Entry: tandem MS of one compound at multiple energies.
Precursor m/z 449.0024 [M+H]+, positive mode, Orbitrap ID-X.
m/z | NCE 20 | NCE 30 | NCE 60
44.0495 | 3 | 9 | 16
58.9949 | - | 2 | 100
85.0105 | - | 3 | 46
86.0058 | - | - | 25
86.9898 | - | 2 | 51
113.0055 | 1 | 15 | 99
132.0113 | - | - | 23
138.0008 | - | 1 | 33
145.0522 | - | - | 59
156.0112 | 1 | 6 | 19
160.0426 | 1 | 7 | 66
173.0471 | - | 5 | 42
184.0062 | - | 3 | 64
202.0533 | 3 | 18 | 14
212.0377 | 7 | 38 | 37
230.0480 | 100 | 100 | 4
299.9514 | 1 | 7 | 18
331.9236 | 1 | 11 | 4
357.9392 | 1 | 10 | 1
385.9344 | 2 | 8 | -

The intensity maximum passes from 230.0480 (C9H12NO4S+) at low energy to 58.9949 (C2H3S+) at high energy.
Q: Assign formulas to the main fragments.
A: 357.9392 C12H9INO2S+; 331.9236 C10H7INO2S+; 299.9514 C10H7INO2+; 230.0480 C9H12NO4S+; 212.0377 C9H10NO3S+; 202.0533 C8H12NO3S+; 184.0062 C7H6NO3S+; 173.0471 C10H7NO2+
Q: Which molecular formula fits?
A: C15H17IN2O4S
Q: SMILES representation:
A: c1(I)ccc(N2C(=O)CC(SCC(N)C(=O)OCC)C2=O)cc1
Q: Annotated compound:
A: ethyl S-[1-(4-iodophenyl)-2,5-dioxopyrrolidin-3-yl]cysteinate
